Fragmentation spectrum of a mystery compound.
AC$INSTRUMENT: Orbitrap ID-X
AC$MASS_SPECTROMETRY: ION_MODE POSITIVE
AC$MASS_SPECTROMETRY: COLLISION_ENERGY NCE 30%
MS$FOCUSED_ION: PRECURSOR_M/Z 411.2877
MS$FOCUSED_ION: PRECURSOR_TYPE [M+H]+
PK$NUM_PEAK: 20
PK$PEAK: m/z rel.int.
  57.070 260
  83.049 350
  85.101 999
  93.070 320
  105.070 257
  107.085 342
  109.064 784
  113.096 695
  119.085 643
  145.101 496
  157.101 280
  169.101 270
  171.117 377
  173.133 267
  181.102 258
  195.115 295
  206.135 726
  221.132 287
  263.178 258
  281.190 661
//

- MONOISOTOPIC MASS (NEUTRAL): 410.2821
- Calculated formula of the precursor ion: C27H39O3+
- Give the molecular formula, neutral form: C27H38O3
- Connectivity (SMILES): C#CC1(OC(=O)CCCCCC)CCC2C3CCC4=CC(=O)CCC4C3CCC21C
- Name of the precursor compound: norethisteroneenanthate
